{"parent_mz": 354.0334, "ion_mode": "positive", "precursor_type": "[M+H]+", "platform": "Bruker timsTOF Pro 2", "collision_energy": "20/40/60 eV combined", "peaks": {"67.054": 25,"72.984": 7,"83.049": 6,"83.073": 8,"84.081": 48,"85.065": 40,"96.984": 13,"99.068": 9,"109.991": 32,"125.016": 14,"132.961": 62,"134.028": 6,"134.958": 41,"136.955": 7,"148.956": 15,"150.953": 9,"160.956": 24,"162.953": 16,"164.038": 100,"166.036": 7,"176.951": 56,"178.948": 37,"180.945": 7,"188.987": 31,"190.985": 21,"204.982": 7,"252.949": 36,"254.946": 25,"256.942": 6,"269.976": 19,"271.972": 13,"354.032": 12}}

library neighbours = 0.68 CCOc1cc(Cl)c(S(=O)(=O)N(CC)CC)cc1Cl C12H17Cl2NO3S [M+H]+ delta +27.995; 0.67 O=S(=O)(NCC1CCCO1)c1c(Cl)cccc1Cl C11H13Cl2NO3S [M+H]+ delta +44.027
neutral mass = 353.0255
candidate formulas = C13H17Cl2NO4S (+1.7 ppm), C10H8N7O6P (-3.5 ppm), C14H10Cl2FN5O (+4.2 ppm); 133 CHNOPSFCl formulas within 10 ppm
formula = C13H17Cl2NO4S
precursor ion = C13H18Cl2NO4S+
smiles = CCOc1cc(Cl)c(S(=O)(=O)NCC2CCCO2)cc1Cl
